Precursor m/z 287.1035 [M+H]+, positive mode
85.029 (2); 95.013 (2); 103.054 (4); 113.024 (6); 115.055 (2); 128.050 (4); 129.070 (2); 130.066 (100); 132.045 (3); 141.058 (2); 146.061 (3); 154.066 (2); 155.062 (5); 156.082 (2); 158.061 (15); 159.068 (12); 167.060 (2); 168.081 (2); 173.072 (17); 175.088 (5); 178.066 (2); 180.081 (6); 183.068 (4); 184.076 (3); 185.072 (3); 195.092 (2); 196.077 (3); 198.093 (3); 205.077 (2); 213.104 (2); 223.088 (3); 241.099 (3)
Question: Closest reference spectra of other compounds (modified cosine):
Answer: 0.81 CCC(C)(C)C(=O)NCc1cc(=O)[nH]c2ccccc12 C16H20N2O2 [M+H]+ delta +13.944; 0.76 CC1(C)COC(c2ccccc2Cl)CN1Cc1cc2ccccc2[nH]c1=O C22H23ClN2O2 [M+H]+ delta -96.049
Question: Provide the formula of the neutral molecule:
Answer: C15H14N2O4
Question: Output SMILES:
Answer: O=C(O)C1CC1C(=O)NCc1cc(=O)[nH]c2ccccc12
Question: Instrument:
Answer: Bruker timsTOF Pro 2
Question: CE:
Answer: 40 eV
Question: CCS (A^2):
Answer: 159.8
